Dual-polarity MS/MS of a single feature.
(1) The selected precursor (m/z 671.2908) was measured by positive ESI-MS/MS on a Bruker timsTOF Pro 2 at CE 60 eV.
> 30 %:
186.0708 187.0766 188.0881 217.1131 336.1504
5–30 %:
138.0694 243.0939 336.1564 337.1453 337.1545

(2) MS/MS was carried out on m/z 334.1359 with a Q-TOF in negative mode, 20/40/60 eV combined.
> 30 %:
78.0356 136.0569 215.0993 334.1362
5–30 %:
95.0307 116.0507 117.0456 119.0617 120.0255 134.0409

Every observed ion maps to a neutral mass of 335.1418 from 671.2908 as [2M+H]+; 335.1432 from 334.1359 as [M-H]-.
Q: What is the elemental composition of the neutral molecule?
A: C20H18FN3O
Q: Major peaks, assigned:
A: from the [2M+H]+ precursor, 336.1504 C20H19FN3O+, 217.1131 C13H14FN2+, 186.0708 C12H9FN+, 138.0694 C8H9FN+
Q: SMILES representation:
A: CN(C(=O)Nc1ccccc1)C(c1ccc(F)cc1)c1cccnc1
Q: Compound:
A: 3-[(4-fluorophenyl)(pyridin-3-yl)methyl]-3-methyl-1-phenylurea
